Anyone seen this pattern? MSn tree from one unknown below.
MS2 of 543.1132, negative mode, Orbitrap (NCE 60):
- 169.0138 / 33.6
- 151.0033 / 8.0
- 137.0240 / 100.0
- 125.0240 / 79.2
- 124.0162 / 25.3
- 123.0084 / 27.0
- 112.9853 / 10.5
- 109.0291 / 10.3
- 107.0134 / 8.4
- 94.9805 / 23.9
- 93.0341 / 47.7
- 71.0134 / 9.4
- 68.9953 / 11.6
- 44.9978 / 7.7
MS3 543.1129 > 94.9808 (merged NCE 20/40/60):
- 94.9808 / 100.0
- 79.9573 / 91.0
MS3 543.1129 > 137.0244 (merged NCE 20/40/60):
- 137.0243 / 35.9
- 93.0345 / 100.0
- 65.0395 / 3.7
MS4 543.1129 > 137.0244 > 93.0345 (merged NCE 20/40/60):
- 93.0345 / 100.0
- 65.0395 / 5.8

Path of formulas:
C26H23O13- -(C19H18O10)-> C7H5O3- -(CO2)-> C6H5O-
Adduct	[M-H]-
Formula	C26H24O13
Name	hyemaloside B
Smiles	O=C(OCC1OC(Oc2ccc(O)cc2)C(OC(=O)c2cc(O)c(O)c(O)c2)C(O)C1O)c1ccc(O)cc1
